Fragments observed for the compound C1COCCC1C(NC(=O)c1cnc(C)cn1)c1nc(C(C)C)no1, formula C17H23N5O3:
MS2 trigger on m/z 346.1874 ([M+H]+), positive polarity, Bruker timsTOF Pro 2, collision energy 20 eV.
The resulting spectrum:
Abundant | 234.1244 [C12H16N3O2+], 346.1883 [C17H24N5O3+]
Less abundant | 97.0650 [C6H9O+], 138.0666 [C6H8N3O+], 179.1186 [C10H15N2O+], 204.1138 [C11H14N3O+], 209.1289 [C11H17N2O2+], 216.1139 [C12H14N3O+]
Low abundance | 121.0400 [C6H5N2O+], 191.1175 [C11H15N2O+], 259.1200 [C13H15N4O2+], 328.1774 [C17H22N5O2+]
Ion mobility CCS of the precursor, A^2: 185.9
